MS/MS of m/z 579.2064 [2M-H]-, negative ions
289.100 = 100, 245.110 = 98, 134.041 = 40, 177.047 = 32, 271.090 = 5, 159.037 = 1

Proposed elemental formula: C15H15FN2O3
Connectivity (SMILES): O=C(O)C1CCCN(C(=O)c2cc3c(F)cccc3[nH]2)C1
Give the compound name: 1-(4-fluoro-1H-indole-2-carbonyl)piperidine-3-carboxylic acid
Instrument: Bruker timsTOF Pro 2
Energy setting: 60 eV
CCS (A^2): 231.2
